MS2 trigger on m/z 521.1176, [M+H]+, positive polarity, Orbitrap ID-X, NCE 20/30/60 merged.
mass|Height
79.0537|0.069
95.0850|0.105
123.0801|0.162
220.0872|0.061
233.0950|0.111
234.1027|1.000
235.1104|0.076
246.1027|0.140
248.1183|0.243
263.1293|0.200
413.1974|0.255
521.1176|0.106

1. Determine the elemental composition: C26H25BrN4O3
2. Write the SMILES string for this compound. O=C(O)C(Cc1ccc(Nc2nccc3ccncc23)cc1)NC1=C(Br)C(=O)C12CCCCC2
3. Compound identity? Zaurategrast
